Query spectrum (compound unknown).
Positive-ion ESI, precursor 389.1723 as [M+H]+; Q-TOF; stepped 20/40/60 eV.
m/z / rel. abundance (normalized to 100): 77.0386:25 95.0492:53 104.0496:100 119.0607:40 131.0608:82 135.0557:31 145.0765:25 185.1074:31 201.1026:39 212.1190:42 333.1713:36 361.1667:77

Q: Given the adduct [M+H]+, what is the neutral mass? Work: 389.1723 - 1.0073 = 388.1650 Da.
The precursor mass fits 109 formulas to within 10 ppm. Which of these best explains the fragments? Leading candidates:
C21H20N6O2 +0.6 ppm, 100%
C21H28N2OS2 +1.8 ppm, 100%
C18H21FN6O3 -2.3 ppm, 100%
Result: C21H20N6O2 (+0.6 ppm, RDBE 15). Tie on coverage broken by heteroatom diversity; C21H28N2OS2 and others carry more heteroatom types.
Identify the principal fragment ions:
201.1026 C12H13N2O+, loss of C9H8N4O
185.1074 C12H13N2+, loss of C9H8N4O2
135.0557 C7H7N2O+, loss of C14H14N4O
131.0608 C8H7N2+, loss of C13H14N4O2
119.0607 C7H7N2+, loss of C14H14N4O2
104.0496 C7H6N+, loss of C14H15N5O2
95.0492 C6H7O+, loss of C15H14N6O
Explained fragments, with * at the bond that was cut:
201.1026 *N1c2ccccc2NC(=O)C12CCCC2
95.0492 *C(=O)C1(*)CCCC1
Compound: O=C(Cn1nnc(-c2ccccc2)n1)N1c2ccccc2NC(=O)C12CCCC2; Formula: C21H20N6O2
